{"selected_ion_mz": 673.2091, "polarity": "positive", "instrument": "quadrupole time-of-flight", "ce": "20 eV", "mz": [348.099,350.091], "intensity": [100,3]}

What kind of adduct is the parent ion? [2M+Na]+
Molecular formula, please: C14H19N3O4S
Elemental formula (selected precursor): C28H38N6NaO8S2+
